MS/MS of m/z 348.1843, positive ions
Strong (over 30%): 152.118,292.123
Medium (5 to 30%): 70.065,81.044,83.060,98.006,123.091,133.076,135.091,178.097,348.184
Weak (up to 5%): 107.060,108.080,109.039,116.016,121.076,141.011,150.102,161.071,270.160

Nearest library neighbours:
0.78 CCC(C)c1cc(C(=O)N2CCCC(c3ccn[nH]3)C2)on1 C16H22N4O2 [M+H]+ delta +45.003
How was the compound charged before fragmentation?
[M+H]+
What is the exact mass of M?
347.1780
What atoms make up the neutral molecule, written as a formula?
C17H25N5OS
Exercise: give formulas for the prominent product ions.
292.123 C13H18N5OS+; 178.097 C9H12N3O+; 152.118 C8H14N3+; 98.006 C4H4NS+; 81.044 C4H5N2+
Q: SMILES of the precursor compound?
CC(C)(C)n1cncc1C1CCCN(C(=O)NCc2nccs2)C1
Instrument:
Orbitrap ID-X
Collision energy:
NCE 15/20/30/60 merged
